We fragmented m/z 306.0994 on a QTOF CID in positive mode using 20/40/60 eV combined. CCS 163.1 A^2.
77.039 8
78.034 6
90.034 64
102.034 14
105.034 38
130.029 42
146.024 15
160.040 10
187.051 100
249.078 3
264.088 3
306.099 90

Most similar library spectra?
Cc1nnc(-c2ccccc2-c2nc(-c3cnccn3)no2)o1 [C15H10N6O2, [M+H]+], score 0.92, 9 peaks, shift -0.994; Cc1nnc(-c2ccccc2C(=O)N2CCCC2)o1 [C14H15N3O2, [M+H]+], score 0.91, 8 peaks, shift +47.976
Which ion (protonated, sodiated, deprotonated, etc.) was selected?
[M+H]+
What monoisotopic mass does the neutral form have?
305.0913
Formulas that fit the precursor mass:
C7H20ClN5O4S (-1.1 ppm), C16H11N5O2 (+2.8 ppm), C12H17ClFN3O3 (-7.0 ppm); 46 CHNOPSFCl formulas within 10 ppm
What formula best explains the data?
C16H11N5O2
Loss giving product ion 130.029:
C8H8N4O
Translate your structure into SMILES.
Cc1nnc(-c2ccccc2-c2nc(-c3ccccn3)no2)o1
